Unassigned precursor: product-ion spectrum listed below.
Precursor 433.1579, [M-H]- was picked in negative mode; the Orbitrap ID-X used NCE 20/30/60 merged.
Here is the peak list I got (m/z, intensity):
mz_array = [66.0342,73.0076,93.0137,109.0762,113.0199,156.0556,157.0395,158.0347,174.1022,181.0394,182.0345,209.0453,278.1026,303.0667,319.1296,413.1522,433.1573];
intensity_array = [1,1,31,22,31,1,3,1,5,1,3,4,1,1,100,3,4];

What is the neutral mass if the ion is [M-H]-? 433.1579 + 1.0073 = 434.1652 Da.
Taking C23H20F2N6O from the 100 candidates at 5 ppm (-3.4 ppm error, RDBE 16).
Interpretation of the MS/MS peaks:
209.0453 C11H5N4O-, loss of C12H14F2N2
113.0199 C6H3F2-, loss of C17H16N6O
109.0762 C6H9N2-, loss of C17H10F2N4O
93.0137 C6H2F-, loss of C17H17FN6O
Fragment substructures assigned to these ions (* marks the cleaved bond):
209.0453 *C(=O)Nc1ccc(Nc2ccc(*)nn2)cc1
113.0199 *c1c(F)cccc1F
109.0762 *n1nc(C)c(C)c1C
The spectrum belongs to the C23H20F2N6O compound Cc1nn(-c2ccc(Nc3ccc(NC(=O)c4c(F)cccc4F)cc3)nn2)c(C)c1C.
